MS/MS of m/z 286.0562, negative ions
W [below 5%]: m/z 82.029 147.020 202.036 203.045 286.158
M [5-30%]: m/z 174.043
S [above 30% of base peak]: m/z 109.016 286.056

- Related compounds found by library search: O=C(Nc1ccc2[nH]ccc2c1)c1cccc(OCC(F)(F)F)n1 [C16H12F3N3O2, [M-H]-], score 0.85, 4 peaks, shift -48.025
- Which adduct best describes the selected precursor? [M-H]-
- Which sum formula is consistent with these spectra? C10H8F3N5O2
- Proposed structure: O=C(Nc1nnc[nH]1)c1ccc(OCC(F)(F)F)nc1
- What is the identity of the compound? N-(4H-1,2,4-triazol-3-yl)-6-(2,2,2-trifluoroethoxy)pyridine-3-carboxamide
- Instrument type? Bruker timsTOF Pro 2
- Which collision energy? 20/40/60 eV combined
- CCS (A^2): 158.4
